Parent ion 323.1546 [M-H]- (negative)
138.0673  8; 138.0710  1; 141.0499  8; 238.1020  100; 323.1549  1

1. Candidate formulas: C15H24N4O2S (-0.4 ppm), C13H26FN2O4P (+1.4 ppm), C10H25ClN8S (+2.3 ppm), C10H22ClFN8O (+9.1 ppm); 31 CHNOPSFCl formulas within 10 ppm
2. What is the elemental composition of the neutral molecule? C15H24N4O2S
3. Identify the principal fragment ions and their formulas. 238.1020 C11H16N3OS-, 141.0499 C6H9N2S-, 138.0673 C6H8N3O-
4. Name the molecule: (2S)-N1-(propan-2-yl)-N2-[5-(propan-2-yl)-1,3-thiazol-2-yl]pyrrolidine-1,2-dicarboxamide
5. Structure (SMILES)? CC(C)NC(=O)N1CCCC1C(=O)Nc1ncc(C(C)C)s1
6. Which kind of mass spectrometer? Bruker timsTOF Pro 2
7. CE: 20 eV
8. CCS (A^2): 182.8
